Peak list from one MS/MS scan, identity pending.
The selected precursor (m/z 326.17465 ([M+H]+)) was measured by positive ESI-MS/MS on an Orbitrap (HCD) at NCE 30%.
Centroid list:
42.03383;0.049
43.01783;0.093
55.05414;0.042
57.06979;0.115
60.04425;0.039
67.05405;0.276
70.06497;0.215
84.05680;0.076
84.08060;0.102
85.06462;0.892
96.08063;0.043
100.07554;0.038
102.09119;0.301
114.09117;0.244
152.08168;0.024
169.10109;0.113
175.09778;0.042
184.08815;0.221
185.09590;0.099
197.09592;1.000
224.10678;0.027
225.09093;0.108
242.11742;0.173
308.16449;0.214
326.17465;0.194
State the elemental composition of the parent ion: C20H24NO3+. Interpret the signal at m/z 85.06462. C5H9O+. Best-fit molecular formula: C20H23NO3. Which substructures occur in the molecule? amide; benzene ring. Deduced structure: Cc1ccc(-c2ccc(OCC(=O)NCC3CCCO3)cc2)cc1.
